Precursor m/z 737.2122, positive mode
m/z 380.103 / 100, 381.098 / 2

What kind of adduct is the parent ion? [2M+Na]+. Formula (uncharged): C16H18F3N3OS. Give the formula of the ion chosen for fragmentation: C32H36F6N6NaO2S2+. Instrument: Bruker timsTOF Pro 2. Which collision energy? 20 eV. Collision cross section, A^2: 260.2.
